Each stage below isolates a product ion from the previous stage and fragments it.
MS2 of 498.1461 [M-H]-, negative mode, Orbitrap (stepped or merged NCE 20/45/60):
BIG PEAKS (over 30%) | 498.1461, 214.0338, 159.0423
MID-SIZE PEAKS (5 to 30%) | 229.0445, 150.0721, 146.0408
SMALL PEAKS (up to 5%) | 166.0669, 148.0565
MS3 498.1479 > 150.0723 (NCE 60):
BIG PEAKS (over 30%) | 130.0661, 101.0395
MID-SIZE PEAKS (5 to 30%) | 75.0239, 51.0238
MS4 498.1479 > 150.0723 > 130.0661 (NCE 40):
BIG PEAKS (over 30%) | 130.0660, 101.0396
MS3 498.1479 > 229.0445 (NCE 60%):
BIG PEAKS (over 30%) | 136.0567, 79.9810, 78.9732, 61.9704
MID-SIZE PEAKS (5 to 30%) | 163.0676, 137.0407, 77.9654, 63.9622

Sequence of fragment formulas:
C23H24F4N3O3S- -(C14H15F3N2O3S)-> C9H9FN- -(FH)-> C9H8N-
Formula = C23H25F4N3O3S
Class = Organic acids and derivatives > Carboxylic acids and derivatives > Amino acids, peptides, and analogues
Smiles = O=C(C(Cc1cccc(C(F)(F)F)c1)NS(=O)(=O)c1cc(F)c2c(c1)CCNC2)N1CCCC1
Name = PFI-2
